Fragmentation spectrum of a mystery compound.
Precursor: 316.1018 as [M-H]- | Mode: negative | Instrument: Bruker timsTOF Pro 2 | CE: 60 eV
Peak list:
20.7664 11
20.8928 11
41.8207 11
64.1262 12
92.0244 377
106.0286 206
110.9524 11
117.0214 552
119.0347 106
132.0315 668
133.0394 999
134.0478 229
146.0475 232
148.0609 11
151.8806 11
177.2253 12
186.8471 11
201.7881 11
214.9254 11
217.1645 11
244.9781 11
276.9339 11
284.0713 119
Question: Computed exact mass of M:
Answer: 317.1088
Question: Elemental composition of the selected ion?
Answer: C15H12F2N5O-
Question: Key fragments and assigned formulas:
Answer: 146.0475 C6H4N5-, 132.0315 C5H2N5-, 119.0347 C5H3N4-
Question: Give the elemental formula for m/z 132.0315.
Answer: C5H2N5-
Question: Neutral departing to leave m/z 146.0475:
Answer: C9H8F2O
Question: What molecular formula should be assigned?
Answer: C15H13F2N5O
Question: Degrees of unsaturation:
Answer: 11
Question: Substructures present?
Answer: alcohol, aniline nitrogen, benzene ring, pyrrolidine, imidazole, pyrimidine, aryl fluoride
Question: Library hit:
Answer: 5-(3,4-difluorophenyl)-1-(7H-purin-6-yl)pyrrolidin-3-ol
Question: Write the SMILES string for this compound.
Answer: OC1CC(c2ccc(F)c(F)c2)N(c2ncnc3nc[nH]c23)C1
